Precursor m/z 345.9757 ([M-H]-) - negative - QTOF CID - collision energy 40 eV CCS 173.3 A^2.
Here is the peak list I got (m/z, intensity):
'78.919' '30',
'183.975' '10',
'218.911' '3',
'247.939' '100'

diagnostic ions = 78.919 = bromide
formula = C12H14BrNO4S
rdbe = 6
groups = carboxylic acid, sulfonamide, benzene ring, aryl bromide
smiles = CN(C1CC(C(=O)O)C1)S(=O)(=O)c1ccc(Br)cc1
